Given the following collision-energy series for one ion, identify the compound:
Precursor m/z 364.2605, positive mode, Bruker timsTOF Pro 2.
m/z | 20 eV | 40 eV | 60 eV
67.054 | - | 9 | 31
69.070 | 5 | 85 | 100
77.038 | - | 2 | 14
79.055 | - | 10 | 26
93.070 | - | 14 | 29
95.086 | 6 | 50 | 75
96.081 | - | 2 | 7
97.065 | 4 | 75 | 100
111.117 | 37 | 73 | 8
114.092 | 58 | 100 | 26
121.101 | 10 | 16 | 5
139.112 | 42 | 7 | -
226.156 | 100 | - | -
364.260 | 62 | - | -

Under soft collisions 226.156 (C11H20N3O2+) leads; under hard collisions 97.065 (C6H9O+) leads.
Q: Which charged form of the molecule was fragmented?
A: [M+H]+
Q: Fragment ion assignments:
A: 226.156 C11H20N3O2+; 139.112 C9H15O+; 121.101 C9H13+; 114.092 C6H12NO+; 111.117 C8H15+; 97.065 C6H9O+; 95.086 C7H11+; 93.070 C7H9+
Q: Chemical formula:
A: C20H33N3O3
Q: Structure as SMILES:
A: CC(C)c1noc(C(NC(=O)CC2CCCC(C)C2)C2CCOCC2)n1
Q: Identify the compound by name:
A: 2-(3-methylcyclohexyl)-N-[(oxan-4-yl)[3-(propan-2-yl)-1,2,4-oxadiazol-5-yl]methyl]acetamide
